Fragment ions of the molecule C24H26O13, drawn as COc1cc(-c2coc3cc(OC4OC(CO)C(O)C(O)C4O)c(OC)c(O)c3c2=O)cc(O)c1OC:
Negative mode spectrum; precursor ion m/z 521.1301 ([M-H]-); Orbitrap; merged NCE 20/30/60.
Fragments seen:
intense: m/z 328.0222, 343.0459 [C17H11O8-], 359.0769 [C18H15O8-]
moderate: m/z 300.0275 [C15H8O7-], 312.9988, 329.0302, 344.0536 [C17H12O8-], 521.1300 [C24H25O13-]
faint: m/z 179.0559 [C6H11O6-], 245.0449 [C13H9O5-], 285.0400, 300.0631 [C16H12O6-], 301.0348 [C15H9O7-], 314.0061, 506.1089
